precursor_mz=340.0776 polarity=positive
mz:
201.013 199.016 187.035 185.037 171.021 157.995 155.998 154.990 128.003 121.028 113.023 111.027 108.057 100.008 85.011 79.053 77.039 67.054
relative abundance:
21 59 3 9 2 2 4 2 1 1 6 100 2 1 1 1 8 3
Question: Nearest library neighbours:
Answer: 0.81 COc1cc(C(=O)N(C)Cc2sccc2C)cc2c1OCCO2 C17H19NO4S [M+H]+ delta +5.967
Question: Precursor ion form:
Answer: [M+H]+
Question: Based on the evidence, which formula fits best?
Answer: C16H18ClNO3S
Question: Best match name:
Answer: 3-chloro-4,5-dimethoxy-N-methyl-N-[(3-methylthiophen-2-yl)methyl]benzamide
Question: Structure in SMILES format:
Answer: COc1cc(C(=O)N(C)Cc2sccc2C)cc(Cl)c1OC
Question: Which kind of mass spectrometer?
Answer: Bruker timsTOF Pro 2
Question: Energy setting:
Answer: stepped 20/40/60 eV
Question: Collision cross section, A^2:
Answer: 177.1
